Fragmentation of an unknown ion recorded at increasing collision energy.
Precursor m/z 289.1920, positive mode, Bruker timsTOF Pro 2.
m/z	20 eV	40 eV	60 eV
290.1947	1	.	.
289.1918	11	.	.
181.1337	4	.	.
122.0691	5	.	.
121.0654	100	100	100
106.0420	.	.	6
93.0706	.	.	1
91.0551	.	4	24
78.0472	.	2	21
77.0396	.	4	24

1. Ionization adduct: [M+H]+
2. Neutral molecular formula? C17H24N2O2
3. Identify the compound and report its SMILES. COc1ccc(CN(C)C(=O)NCC2CC=CCC2)cc1
